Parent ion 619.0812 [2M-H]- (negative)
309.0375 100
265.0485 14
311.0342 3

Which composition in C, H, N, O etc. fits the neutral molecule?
C13H14N2O3S2
Anyone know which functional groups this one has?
carboxylic acid, amide, thiophene, thiazole
Structural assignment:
C(NC(=O)c1cc(C)c(C)s1)c1nc(C(=O)O)c(C)s1
Instrument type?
Bruker timsTOF Pro 2
Energy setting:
20 eV
CCS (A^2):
232.1
